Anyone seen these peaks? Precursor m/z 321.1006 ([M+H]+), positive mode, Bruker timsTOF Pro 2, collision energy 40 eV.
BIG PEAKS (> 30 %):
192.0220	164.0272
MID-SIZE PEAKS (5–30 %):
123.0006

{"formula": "C16H17ClN2O3", "smiles": "Cn1c(C(=O)N2CCCC(C(=O)O)C2)c(Cl)c2ccccc21"}
